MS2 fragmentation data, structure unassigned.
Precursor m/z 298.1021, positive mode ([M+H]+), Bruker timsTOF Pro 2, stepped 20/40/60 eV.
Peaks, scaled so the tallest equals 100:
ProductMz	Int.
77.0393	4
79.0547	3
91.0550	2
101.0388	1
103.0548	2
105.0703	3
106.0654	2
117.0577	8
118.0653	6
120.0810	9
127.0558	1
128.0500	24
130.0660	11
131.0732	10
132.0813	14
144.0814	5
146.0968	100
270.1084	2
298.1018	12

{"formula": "C16H15N3OS", "rdbe": "11", "groups": "aniline nitrogen; benzene ring; thiophene", "smiles": "CC(c1nc(-c2cccs2)no1)N1CCc2ccccc21"}
